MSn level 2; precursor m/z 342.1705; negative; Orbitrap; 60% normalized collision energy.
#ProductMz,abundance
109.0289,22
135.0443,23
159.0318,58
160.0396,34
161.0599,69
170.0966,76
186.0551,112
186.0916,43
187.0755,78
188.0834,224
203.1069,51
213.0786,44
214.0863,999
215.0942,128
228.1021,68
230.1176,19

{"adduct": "[M-H]-", "candidate_formulas": "C15H26ClN5O2 (+0.8 ppm), C20H25NO4 (-1.7 ppm), C13H22FN7O3 (+2.8 ppm), C11H24F3N7S (+3.4 ppm), C14H30ClNO6 (+4.7 ppm); 19 CHNOPSFCl formulas within 5 ppm", "formula": "C20H25NO4", "smiles": "COc1ccc(C2(C#N)CCC(C(=O)O)CC2)cc1OC1CCCC1", "name": "Cilomilast"}
